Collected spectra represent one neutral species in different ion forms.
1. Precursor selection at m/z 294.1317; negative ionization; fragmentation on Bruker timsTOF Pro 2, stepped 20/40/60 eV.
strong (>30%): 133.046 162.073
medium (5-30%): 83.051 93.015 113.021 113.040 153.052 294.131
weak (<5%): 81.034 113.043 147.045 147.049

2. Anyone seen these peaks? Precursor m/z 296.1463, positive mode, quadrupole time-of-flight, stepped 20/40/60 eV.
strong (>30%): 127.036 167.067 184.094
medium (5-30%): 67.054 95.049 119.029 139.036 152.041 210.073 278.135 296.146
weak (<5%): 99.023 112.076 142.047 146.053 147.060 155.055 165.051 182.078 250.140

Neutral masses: 295.1390 from 294.1317 as [M-H]-, 295.1390 from 296.1463 as [M+H]+.
Formula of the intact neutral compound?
C16H19F2NO2
Note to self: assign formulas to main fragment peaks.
from the [M+H]+ precursor, 278.135 C16H18F2NO+, 184.094 C10H12F2N+, 167.067 C10H9F2+, 139.036 C8H5F2+, 127.036 C7H5F2+
Best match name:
N-{[1-(2,4-difluorophenyl)cyclopropyl]methyl}-1-hydroxycyclopentane-1-carboxamide
Inferred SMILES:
O=C(NCC1(c2ccc(F)cc2F)CC1)C1(O)CCCC1
